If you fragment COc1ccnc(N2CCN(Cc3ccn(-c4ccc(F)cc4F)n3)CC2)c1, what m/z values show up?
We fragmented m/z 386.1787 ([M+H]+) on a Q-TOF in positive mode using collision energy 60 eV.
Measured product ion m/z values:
# MZ  I(rel) %  Ion
108.045  37  C6H6NO+
108.069  17
125.072  7  C6H9N2O+
126.032  7
136.064  12
140.031  28
146.041  15  C9H5FN+
149.071  9  C8H9N2O+
151.087  100  C8H11N2O+
152.032  7
153.039  53
164.031  7  C9H4F2N+
166.047  38
173.052  12
177.103  13  C10H13N2O+
193.058  76  C10H7F2N2+
Ion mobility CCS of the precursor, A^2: 189.1
